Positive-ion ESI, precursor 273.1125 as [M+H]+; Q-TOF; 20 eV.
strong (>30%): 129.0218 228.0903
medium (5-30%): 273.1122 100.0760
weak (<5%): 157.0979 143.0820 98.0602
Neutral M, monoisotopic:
272.1040
Precursor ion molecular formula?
C11H18ClN4O2+
For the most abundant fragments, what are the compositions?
228.0903 C10H15ClN3O+, 129.0218 C5H6ClN2+, 100.0760 C5H10NO+
Suggest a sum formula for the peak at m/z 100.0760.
C5H10NO+
Losses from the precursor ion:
CH3NO (formamide (or NH3 + CO)) to 228.0903
Elemental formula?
C11H17ClN4O2
Ring/double-bond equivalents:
5
Groups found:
amide, methoxy, tertiary amine, pyrrolidine, pyrazole, aryl chloride
Any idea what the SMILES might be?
COC1CC(C(N)=O)N(Cc2c(Cl)cnn2C)C1
